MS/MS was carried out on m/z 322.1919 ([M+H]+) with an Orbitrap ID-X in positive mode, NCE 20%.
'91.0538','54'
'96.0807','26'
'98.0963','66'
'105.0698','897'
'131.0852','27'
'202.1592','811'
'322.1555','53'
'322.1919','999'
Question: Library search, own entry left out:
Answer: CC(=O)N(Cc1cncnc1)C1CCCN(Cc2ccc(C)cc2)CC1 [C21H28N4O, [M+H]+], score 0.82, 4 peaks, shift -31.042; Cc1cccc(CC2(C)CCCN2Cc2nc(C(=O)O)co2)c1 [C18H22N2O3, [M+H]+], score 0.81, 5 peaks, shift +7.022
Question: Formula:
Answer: C20H23N3O
Question: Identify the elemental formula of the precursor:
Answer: C20H24N3O+
Question: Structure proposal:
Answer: Cc1ccccc1CN1CCCC(COc2cc(C#N)ccn2)C1
